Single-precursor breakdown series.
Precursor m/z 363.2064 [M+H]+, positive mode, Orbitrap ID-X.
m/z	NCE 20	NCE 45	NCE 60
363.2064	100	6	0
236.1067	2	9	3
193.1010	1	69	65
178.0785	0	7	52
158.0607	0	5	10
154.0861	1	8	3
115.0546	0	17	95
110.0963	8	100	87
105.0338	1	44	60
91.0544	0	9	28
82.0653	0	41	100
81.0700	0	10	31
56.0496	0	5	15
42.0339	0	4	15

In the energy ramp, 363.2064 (C23H27N2O2+) starts as the base peak and 82.0653 (C5H8N+) ends as it.
Exercise: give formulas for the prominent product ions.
193.1010 C15H13+; 178.0785 C14H10+; 158.0607 C10H8NO+; 115.0546 C9H7+; 110.0963 C7H12N+; 91.0544 C7H7+; 82.0653 C5H8N+; 81.0700 C6H9+
What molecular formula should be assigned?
C23H26N2O2
What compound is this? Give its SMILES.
O=C(OC1CN2CCC1CC2)N1CCc2ccccc2C1c1ccccc1
Compound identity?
Solifenacin
